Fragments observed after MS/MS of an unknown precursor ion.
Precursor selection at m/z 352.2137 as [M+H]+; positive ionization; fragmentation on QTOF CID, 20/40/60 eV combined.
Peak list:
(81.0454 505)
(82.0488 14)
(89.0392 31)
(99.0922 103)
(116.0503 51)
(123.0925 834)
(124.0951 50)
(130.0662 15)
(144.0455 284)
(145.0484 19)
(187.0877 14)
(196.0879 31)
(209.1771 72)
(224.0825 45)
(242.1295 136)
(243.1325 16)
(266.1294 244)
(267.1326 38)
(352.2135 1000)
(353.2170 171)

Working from [M+H]+: M = 352.2137 - 1.0073 = 351.2064 Da.
My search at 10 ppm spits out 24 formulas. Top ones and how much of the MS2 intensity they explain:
C12H27ClFN9 +0.6 ppm, 84%
C20H25N5O +1.5 ppm, 88%
C12H29N7O3S +3.3 ppm, 76%
Highest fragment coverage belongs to C20H25N5O, which deviates by +1.5 ppm and has RDBE 11.
Fragment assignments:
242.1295 C14H16N3O+, loss of C6H10N2
144.0455 C9H6NO+, loss of C11H20N4
123.0925 C7H11N2+, loss of C13H15N3O
99.0922 C5H11N2+, loss of C15H15N3O
81.0454 C4H5N2+, loss of C16H21N3O
Cleaved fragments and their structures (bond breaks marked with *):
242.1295 *CN1CCN(C(=O)c2cc3ccccc3[nH]2)CC1
144.0455 *C(=O)c1cc2ccccc2[nH]1
123.0925 *Cc1nccn1C(C)C
99.0922 *CN1CCN(*)CC1
Answer: C20H25N5O, CC(C)n1ccnc1CN1CCN(C(=O)c2cc3ccccc3[nH]2)CC1
